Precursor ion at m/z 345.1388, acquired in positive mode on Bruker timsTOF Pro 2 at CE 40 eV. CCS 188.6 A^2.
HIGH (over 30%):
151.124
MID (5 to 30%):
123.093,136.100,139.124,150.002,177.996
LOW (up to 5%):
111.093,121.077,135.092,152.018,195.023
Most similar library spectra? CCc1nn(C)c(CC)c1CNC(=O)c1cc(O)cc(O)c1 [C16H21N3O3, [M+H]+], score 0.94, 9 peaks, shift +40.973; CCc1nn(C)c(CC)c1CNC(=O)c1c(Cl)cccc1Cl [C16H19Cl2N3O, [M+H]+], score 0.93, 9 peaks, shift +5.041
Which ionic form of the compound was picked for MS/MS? [M+H]+
What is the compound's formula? C17H20N4O2S
Which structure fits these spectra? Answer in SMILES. CCc1nn(C)c(CC)c1CNC(=O)c1cnc(-c2ccco2)s1
